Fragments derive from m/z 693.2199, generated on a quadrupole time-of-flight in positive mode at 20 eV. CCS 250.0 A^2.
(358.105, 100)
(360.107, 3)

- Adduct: [2M+Na]+
- Deduce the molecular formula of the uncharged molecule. C20H17NO4
- Top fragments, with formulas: 358.105 C20H17NNaO4+
